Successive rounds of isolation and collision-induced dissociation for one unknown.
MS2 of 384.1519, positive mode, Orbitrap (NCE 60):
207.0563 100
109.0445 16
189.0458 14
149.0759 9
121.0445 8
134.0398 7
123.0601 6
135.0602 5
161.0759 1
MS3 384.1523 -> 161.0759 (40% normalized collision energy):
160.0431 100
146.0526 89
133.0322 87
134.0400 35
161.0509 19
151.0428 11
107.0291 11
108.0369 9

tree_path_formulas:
C21H20F2N3O2+ -(C10H10FN3O2)-> C11H10F+
{"adduct": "[M+H]+", "formula": "C21H19F2N3O2", "smiles": "O=C(NC1(c2ccc(F)cc2)CCOCC1)c1ccn(-c2ccccc2F)n1"}
